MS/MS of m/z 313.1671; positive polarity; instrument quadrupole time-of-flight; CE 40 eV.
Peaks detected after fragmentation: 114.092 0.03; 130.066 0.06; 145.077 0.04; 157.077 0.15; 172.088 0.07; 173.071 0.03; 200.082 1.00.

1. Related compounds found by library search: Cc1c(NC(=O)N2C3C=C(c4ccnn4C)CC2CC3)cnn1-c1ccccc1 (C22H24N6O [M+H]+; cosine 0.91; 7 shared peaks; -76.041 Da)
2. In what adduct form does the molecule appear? [M+H]+
3. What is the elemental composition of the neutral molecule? C17H20N4O2
4. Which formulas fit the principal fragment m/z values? 200.082 C11H10N3O+, 172.088 C10H10N3+, 157.077 C10H9N2+, 145.077 C9H9N2+
5. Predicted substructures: urea, benzene ring, morpholine, pyrrolidine, pyrazole
6. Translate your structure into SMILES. Cc1c(NC(=O)N2C3CCC2COC3)cnn1-c1ccccc1
7. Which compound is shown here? N-(5-methyl-1-phenyl-1H-pyrazol-4-yl)-3-oxa-8-azabicyclo[3.2.1]octane-8-carboxamide
